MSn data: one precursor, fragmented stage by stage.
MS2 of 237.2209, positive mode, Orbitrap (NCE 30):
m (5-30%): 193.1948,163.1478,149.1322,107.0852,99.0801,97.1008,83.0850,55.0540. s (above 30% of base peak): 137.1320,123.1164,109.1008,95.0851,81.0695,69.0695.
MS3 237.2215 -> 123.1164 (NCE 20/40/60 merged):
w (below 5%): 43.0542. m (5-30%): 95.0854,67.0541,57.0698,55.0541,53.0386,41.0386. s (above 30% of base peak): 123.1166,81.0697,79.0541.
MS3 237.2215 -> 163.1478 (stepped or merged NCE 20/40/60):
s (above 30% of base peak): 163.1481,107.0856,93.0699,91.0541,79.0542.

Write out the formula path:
C16H29O+ -(C7H14O)-> C9H15+
C16H29O+ -(C4H10O)-> C12H19+
What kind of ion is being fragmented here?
[M+H-H2O]+
What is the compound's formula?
C16H30O2
Q: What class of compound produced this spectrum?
Organooxygen compounds
Suggested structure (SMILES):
C12(C)CCCC(C)(C)C1CCC(C)(O)C2CCO
Which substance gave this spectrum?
Ambroxdiol
